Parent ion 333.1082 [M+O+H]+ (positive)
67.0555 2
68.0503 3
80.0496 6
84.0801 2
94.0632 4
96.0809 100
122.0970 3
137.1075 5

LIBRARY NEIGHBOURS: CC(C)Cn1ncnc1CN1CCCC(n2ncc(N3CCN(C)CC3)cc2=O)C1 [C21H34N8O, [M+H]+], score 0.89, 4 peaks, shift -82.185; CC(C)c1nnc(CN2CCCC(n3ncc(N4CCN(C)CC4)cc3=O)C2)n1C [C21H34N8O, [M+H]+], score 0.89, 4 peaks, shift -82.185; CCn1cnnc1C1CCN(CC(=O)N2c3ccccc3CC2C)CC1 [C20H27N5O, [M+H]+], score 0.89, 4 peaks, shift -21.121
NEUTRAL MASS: 316.1057
CANDIDATE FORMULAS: C14H18F2N2O2S (+1.0 ppm), C13H20ClF3O3 (+2.2 ppm), C16H19ClF2O2 (+5.8 ppm), C14H15F3N2O3 (+8.0 ppm), C20H16N2S (+8.2 ppm); 60 CHNOPSFCl formulas within 10 ppm
FORMULA: C14H18F2N2O2S
FRAGMENTS: 137.1075 C8H13N2+, 96.0809 C6H10N+, 80.0496 C5H6N+
GROUPS: tertiary amine, sulfonamide, benzene ring, piperidine, pyrrolidine, aryl fluoride
SMILES: O=S(=O)(NC1CCN2CCCCC12)c1ccc(F)cc1F
INSTRUMENT: Bruker timsTOF Pro 2
COLLISION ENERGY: 60 eV
CCS: 172.3
